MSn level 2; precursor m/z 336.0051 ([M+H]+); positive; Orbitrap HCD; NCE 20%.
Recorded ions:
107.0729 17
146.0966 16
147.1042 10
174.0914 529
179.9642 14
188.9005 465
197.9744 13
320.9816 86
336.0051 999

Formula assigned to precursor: C15H15BrNOS+. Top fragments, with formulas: 320.9816 C14H12BrNOS+; 188.9005 C5H2BrOS+; 174.0914 C11H12NO+. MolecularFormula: C15H14BrNOS. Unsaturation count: 9. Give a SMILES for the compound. CN(C)c1ccc(C=CC(=O)c2ccc(Br)s2)cc1.
